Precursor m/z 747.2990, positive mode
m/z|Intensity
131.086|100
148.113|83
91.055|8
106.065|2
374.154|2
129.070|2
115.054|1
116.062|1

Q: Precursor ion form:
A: [2M+H]+
Q: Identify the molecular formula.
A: C19H23N3O3S
Q: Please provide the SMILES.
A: C1CC1C(NC(=O)NCCc1ccc(S(N)(=O)=O)cc1)c1ccccc1
Q: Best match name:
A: 1-[cyclopropyl(phenyl)methyl]-3-[2-(4-sulfamoylphenyl)ethyl]urea
Q: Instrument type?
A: Bruker timsTOF Pro 2
Q: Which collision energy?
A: 60 eV
Q: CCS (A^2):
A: 259.3
